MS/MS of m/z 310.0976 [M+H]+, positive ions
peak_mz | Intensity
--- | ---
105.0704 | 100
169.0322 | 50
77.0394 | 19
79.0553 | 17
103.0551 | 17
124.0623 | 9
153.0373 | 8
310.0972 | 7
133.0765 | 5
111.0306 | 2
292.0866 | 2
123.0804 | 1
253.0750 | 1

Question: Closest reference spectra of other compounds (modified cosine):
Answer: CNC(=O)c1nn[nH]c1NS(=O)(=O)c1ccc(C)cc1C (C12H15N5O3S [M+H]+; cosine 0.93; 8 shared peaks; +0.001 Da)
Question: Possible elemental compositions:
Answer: C12H15N5O3S (+2.5 ppm), C17H12FN3O2 (-3.3 ppm), C10H17F5NO2P (-4.5 ppm), C18H16NO2P (-5.0 ppm); 47 CHNOPSFCl formulas within 10 ppm
Question: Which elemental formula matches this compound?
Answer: C12H15N5O3S
Question: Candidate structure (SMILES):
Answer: CNC(=O)c1nn[nH]c1NS(=O)(=O)c1ccc(C)c(C)c1
Question: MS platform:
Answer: Bruker timsTOF Pro 2
Question: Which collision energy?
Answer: 20/40/60 eV combined
Question: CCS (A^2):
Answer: 167.1
